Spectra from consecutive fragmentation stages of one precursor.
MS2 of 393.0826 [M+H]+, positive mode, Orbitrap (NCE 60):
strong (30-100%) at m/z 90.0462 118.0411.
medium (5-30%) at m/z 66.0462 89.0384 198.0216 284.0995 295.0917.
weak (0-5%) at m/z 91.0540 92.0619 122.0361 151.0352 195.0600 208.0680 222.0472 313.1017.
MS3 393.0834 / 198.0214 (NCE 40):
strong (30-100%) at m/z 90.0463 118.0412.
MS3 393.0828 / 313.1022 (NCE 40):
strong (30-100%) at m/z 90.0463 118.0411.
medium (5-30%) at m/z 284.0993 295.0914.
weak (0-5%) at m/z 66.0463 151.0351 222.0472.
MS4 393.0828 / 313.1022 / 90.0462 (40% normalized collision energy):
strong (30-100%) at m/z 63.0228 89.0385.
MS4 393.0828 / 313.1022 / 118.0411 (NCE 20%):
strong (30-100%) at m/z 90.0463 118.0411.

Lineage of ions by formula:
C17H15F2N4O3S+, minus C9H7F2N3 gives C8H8NO3S+
C17H15F2N4O3S+, minus H2NO2S gives C17H13F2N3O+
{"formula": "C17H14F2N4O3S", "smiles": "N(C(=O)c1ccc(CS(N)(=O)=O)cc1)c1cc(-c2cc(F)cc(F)c2)[nH]n1"}
